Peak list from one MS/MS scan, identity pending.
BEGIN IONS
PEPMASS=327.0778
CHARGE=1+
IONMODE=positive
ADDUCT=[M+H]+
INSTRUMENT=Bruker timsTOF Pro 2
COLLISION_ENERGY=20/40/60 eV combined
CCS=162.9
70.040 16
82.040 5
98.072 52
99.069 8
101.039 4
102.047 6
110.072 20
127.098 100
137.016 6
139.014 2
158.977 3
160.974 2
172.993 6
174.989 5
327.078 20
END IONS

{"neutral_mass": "326.0701", "formula": "C14H16Cl2N4O", "rdbe": "8", "smiles": "CCn1cnnc1CNC(=O)CCc1cccc(Cl)c1Cl"}
